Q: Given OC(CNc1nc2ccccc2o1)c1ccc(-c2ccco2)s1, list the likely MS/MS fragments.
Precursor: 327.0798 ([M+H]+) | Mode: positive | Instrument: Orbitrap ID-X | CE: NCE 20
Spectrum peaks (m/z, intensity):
> 309.0694 1.000 <C17H13N2O2S+>
> 192.0477 0.260 <C10H10NOS+>
> 280.0430 0.080
> 110.0600 0.027
